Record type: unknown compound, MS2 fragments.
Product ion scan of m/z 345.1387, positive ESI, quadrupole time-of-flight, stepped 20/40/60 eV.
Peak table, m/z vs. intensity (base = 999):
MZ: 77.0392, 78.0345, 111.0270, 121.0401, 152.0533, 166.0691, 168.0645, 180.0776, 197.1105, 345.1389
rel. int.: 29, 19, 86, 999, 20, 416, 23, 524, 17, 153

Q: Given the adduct [M+H]+, what is the neutral mass? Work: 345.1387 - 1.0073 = 344.1314 Da.
My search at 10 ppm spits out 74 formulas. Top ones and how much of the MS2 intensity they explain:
C14H21FN4O3S -1.2 ppm, 100%
C17H20N4O2S +2.1 ppm, 100%
C13H20N4O7 -5.2 ppm, 75%
Equal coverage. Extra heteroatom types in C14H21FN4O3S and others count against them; C17H20N4O2S stands (+2.1 ppm, RDBE 10).
Assign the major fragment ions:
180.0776 C8H10N3O2+, loss of C9H11NS
166.0691 C9H12NS+, loss of C8H9N3O2
121.0401 C6H5N2O+, loss of C11H16N2OS
111.0270 C6H7S+, loss of C11H14N4O2
Substructure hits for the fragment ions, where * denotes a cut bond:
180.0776 *N(C)C(=O)C(=O)Nc1cccnc1
166.0691 *C1CCCc2nc(CC)sc21
121.0401 *C(=O)Nc1cccnc1
Pretty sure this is CCc1nc2c(s1)C(N(C)C(=O)C(=O)Nc1cccnc1)CCC2 - formula checks out as C17H20N4O2S.
